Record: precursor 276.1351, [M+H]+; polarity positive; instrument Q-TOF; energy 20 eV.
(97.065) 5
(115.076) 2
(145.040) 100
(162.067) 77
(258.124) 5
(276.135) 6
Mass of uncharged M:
275.1270
So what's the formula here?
C14H17N3O3
What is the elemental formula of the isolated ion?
C14H18N3O3+
Which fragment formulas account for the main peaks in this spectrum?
258.124 C14H16N3O2+; 162.067 C8H8N3O+; 145.040 C8H5N2O+; 97.065 C6H9O+
Groups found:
amide; alcohol; benzene ring; pyrazole
Molecular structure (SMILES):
O=C(NC1(CO)CCOCC1)c1n[nH]c2ccccc12
